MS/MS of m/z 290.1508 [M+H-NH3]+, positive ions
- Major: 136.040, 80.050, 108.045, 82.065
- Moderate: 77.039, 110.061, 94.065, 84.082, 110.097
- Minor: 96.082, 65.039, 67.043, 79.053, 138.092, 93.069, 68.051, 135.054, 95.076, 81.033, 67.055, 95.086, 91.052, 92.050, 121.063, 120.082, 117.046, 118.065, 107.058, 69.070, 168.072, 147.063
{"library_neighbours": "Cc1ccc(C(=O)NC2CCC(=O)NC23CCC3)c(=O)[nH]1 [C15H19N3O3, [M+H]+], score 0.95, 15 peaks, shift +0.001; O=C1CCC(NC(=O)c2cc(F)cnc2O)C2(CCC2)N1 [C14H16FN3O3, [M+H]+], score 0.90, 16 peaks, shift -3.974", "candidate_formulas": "C12H23FN4O4 (-0.9 ppm), C15H22N4O3 (+2.9 ppm), C15H30O2S2 (+4.4 ppm), C13H19FN8 (-5.2 ppm), C10H23ClN8O (+5.7 ppm); 16 CHNOPSFCl formulas within 10 ppm", "formula": "C15H22N4O3", "precursor_ion": "C15H20N3O3+", "fragments": "136.040 C7H6NO2+, 108.045 C6H6NO+, 80.050 C5H6N+", "diagnostic_ions": "77.039 = phenyl", "groups": "urea; benzene ring", "smiles": "CC(NC(=O)NCC1CCCO1)c1ccc(NC(N)=O)cc1", "instrument": "Bruker timsTOF Pro 2", "collision_energy": "60 eV", "ccs": "169.0"}
